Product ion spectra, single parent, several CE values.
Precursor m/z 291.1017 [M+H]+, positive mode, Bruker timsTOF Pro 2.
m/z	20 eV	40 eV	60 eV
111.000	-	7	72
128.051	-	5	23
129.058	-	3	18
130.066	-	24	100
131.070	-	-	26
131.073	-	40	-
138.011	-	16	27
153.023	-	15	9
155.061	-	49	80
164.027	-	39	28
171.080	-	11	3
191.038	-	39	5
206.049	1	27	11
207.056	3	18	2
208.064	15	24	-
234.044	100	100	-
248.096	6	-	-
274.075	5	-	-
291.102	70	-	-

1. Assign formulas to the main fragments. 234.044 C11H9ClN3O+; 208.064 C10H11ClN3+; 206.049 C10H9ClN3+; 191.038 C10H8ClN2+; 111.000 C6H4Cl+
2. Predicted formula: C14H15ClN4O
3. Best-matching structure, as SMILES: C=CCNC(=O)Nc1nn(-c2ccc(Cl)cc2)cc1C
4. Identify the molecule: 1-[1-(4-chlorophenyl)-4-methyl-1H-pyrazol-3-yl]-3-(prop-2-en-1-yl)urea
